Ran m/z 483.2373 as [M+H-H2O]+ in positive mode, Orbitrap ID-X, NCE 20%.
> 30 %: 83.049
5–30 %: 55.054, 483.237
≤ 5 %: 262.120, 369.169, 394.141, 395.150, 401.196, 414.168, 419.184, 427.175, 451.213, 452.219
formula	C28H36O8
smiles	CC=C(C)C(=O)Oc1c(OC)c(OC)cc2c1-c1c(cc(OC)c(OC)c1OC)CC(C)(O)C(C)C2
reported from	Schisandra chinensis
